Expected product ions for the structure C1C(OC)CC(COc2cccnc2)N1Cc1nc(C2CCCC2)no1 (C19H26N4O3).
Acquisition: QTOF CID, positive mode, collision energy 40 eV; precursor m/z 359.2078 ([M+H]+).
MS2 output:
strong (>30%): 126.0922 221.1290
medium (5-30%): 97.0654 94.0657 169.0977 136.0817 108.0447 86.0602 264.1711
weak (<5%): 168.1139 96.0811 114.0918
CCS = 185.6
